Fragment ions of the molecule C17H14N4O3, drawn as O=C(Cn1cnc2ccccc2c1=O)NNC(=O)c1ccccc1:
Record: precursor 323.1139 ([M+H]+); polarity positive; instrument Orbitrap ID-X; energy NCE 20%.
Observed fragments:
s, >30% | 105.0332 [C7H5O+] / 187.0504 [C10H7N2O2+]
m, 5-30% | 120.0441 [C7H6NO+] / 159.0553 [C9H7N2O+] / 177.0660 [C9H9N2O2+]
w, <5% | 323.1138 [C17H15N4O3+]
